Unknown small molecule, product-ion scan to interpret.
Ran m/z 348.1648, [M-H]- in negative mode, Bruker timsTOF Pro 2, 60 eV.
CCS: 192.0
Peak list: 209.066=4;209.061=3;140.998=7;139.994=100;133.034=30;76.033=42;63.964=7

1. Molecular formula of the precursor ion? C19H26NO3S-
2. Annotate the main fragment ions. 139.994 C6H4O2S-, 133.034 C5H9O2S-, 76.033 C6H4-
3. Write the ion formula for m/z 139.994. C6H4O2S-
4. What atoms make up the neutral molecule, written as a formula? C19H27NO3S
5. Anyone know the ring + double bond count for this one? 7
6. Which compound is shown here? 4-(cyclopentanesulfonyl)-N-(1-methylcyclohexyl)benzamide
7. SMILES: CC1(NC(=O)c2ccc(S(=O)(=O)C3CCCC3)cc2)CCCCC1
